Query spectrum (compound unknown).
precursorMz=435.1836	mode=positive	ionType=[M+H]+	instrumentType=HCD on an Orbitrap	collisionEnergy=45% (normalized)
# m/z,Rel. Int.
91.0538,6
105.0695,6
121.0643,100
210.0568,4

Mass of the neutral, [M+H]+ basis: 435.1836 - 1.0073 = 434.1763 Da
Formula: C24H26N4O2S, -3.0 ppm, RDBE 14 (one of 93 candidates at 5 ppm).
Interpreting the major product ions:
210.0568 C8H10N4OS+, loss of C16H17O
121.0643 C8H9O+, loss of C16H18N4OS
105.0695 C8H9+, loss of C16H18N4O2S
91.0538 C7H7+, loss of C17H20N4O2S; benzyl/tropylium
Substructures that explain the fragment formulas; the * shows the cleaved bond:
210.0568 *Sc1nc2c(C)nn(CC)c2c(=O)n1*
121.0643 *Cc1cccc(OC)c1
105.0695 *CCc1ccccc1
91.0538 *Cc1ccccc1
The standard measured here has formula C24H26N4O2S and structure CCn1nc(C)c2nc(SCc3cccc(OC)c3)n(CCc3ccccc3)c(=O)c21.
